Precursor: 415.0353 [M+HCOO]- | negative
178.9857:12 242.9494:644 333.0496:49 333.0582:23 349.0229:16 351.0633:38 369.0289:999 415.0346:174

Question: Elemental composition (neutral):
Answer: C13H14ClF3N2O3S
Question: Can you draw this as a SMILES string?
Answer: NC(=O)C1CCN(S(=O)(=O)c2ccc(Cl)c(C(F)(F)F)c2)CC1
Question: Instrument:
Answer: Bruker timsTOF Pro 2
Question: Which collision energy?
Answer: 20 eV
Question: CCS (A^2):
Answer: 182.1
